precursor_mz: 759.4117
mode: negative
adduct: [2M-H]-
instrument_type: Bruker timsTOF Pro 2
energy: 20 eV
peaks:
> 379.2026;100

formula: C23H28N2O3
precursor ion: C46H55N4O6-
fragments: 379.2026 C23H27N2O3-
